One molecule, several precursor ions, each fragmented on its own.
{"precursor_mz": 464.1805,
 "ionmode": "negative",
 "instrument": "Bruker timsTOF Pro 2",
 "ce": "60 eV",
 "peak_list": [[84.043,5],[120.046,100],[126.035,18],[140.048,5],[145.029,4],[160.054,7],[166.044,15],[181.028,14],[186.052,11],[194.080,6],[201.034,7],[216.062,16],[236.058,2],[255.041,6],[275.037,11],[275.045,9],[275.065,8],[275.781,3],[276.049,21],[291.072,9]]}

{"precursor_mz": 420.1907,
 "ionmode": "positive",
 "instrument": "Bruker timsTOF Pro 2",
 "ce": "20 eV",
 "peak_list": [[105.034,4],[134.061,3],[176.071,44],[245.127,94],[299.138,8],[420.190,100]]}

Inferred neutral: 419.1823 from 464.1805 as [M+HCOO]-; 419.1834 from 420.1907 as [M+H]+
1. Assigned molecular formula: C22H24F3N3O2
2. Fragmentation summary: from the [M+H]+ precursor, 299.138 C15H18F3N2O+; 245.127 C12H16F3N2+; 176.071 C10H10NO2+; 105.034 C7H5O+
3. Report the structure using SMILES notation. FC(F)(F)c1cccc(CN2CCN(C(=O)CCNC(=O)c3ccccc3)CC2)c1
